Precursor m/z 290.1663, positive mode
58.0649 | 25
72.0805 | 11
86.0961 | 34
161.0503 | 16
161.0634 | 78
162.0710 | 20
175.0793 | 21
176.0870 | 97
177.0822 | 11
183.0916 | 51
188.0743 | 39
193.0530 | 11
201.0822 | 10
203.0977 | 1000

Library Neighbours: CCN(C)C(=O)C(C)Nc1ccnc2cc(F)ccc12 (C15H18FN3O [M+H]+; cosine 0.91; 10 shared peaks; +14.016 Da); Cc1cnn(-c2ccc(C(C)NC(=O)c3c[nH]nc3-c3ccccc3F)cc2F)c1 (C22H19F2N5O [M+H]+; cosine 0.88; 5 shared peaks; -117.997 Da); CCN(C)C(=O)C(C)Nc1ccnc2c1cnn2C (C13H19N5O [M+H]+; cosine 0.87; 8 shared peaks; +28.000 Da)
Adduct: [M+H]+
Candidate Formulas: C16H20FN3O (-0.1 ppm), C13H21F2N3O2 (-4.0 ppm), C11H20F5N3 (+4.4 ppm); 6 CHNOPSFCl formulas within 5 ppm
Formula: C16H20FN3O
Fragments: 203.0977 C12H12FN2+, 188.0743 C11H9FN2+, 183.0916 C12H11N2+, 161.0634 C10H8FN+, 86.0961 C5H12N+
Smiles: CCN(C)C(=O)C(C)Nc1cc(C)nc2ccc(F)cc12
Instrument: Orbitrap ID-X
Collision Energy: NCE 60%
